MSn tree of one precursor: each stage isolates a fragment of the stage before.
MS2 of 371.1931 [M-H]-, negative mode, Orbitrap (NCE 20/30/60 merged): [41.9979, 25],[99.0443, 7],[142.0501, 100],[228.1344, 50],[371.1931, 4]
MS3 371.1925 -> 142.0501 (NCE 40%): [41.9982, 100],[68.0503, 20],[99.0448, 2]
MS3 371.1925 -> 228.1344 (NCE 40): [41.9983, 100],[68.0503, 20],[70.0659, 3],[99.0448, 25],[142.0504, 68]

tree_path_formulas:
C16H27N4O6- -(C10H19N3O3)-> C6H8NO3-
C16H27N4O6- -(C6H9NO3)-> C10H18N3O3-
{"formula": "C16H28N4O6", "smiles": "CC(C)C(NC(=O)N1CCN(C(=O)NC(C(=O)O)C(C)C)CC1)C(=O)O"}
